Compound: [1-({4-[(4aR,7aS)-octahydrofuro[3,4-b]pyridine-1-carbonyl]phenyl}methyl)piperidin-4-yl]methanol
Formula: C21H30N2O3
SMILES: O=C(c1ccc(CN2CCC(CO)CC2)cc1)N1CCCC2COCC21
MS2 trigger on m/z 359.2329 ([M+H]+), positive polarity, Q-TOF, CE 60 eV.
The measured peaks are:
strong (>30%): 91.055 [C7H7+] 119.050 [C8H7O+]
medium (5-30%): 90.047 [C7H6+] 96.081 [C6H10N+] 118.042 [C8H6O+] 126.092 [C7H12NO+] 135.069 [C8H9NO+]
weak (<5%): 77.040 [C6H5+] 105.034 [C7H5O+] 105.071 213.115 [C14H15NO+] 216.139 [C14H18NO+]
CCS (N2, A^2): 193.6
